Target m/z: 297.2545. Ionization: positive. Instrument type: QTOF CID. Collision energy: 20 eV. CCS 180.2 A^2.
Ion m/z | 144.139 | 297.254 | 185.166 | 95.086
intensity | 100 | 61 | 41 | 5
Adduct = [M+H]+
Neutral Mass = 296.2464
Formula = C17H32N2O2
Fragments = 185.166 C10H21N2O+, 144.139 C8H18NO+, 95.086 C7H11+
Smiles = C1CC(CO)CCC1N(C)C(=O)NCC1CCCCCC1
Name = 1-(cycloheptylmethyl)-3-[4-(hydroxymethyl)cyclohexyl]-3-methylurea
